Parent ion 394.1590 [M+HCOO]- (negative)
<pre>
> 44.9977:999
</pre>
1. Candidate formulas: C11H21F2N9S (-0.2 ppm), C21H23N3S (-1.4 ppm), C18H21F2N3O2 (+1.8 ppm), C8H19F4N9O2 (+2.9 ppm), C15H25ClF5N (+3.5 ppm); 25 CHNOPSFCl formulas within 5 ppm
2. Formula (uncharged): C18H21F2N3O2
3. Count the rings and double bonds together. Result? 9
4. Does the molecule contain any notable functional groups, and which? amide, alcohol, benzene ring, pyrazole, aryl fluoride
5. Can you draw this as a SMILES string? CC1(O)CN(C(=O)c2cn(C(C)(C)C)nc2-c2ccc(F)cc2F)C1
6. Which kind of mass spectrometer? Orbitrap ID-X
7. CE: NCE 15/20/60 merged
